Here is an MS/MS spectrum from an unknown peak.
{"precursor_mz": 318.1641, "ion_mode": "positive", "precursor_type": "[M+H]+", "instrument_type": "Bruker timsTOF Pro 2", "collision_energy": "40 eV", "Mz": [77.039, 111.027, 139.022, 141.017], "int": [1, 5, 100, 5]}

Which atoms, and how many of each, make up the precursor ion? C17H24N3OS+
The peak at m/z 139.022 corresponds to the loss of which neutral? C10H17N3
What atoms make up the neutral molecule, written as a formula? C17H23N3OS
Deduced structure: CCc1nccn1C1CCCN(C(=O)c2cc(C)sc2C)C1
